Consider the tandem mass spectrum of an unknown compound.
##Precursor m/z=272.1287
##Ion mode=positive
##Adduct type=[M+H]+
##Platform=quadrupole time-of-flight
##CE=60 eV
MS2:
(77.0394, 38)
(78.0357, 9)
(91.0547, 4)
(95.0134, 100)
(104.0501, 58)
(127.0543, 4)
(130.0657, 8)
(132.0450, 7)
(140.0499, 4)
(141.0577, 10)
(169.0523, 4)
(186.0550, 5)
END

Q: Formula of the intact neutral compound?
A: C16H17NO3
Q: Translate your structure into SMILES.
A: COc1cccc2c1CCCCN2C(=O)c1ccco1
